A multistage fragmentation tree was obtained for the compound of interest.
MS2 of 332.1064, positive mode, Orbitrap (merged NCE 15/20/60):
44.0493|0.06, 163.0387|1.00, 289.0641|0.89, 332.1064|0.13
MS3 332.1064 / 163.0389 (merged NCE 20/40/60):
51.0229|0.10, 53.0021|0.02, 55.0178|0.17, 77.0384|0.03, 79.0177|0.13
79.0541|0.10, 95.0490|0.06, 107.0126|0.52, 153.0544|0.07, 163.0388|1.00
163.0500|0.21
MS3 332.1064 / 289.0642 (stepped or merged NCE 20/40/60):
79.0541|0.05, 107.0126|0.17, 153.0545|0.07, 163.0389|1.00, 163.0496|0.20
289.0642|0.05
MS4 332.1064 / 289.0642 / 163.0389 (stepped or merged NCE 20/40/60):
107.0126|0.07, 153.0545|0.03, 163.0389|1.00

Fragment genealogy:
C16H18N3O3S+, minus C7H11N3S gives C9H7O3+
C16H18N3O3S+, minus C2H5N gives C14H13N2O3S+, minus C5H6N2S gives C9H7O3+
How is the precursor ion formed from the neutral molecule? [M+H]+
What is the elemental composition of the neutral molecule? C16H17N3O3S
Can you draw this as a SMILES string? CN1CCc2nc(NC(=O)c3ccc4c(c3)OCCO4)sc2C1
